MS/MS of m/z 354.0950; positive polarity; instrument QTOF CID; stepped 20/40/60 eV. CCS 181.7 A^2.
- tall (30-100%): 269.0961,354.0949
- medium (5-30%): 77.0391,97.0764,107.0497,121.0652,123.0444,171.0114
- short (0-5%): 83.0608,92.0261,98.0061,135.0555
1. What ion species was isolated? [M+H]+
2. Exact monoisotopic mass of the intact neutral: 353.0868
3. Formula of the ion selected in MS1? C15H20N3O3S2+
4. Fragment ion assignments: 269.0961 C12H17N2O3S+; 171.0114 C7H7O3S+; 97.0764 C5H9N2+
5. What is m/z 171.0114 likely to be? C7H7O3S+
6. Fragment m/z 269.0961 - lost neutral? C3H3NS
7. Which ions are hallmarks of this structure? 77.0391 = phenyl
8. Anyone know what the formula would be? C15H19N3O3S2
9. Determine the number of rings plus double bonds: 8
10. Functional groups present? methoxy; tertiary amine; sulfonamide; benzene ring; piperazine; thiazole
11. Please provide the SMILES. COc1ccc(S(=O)(=O)N2CCN(Cc3nccs3)CC2)cc1
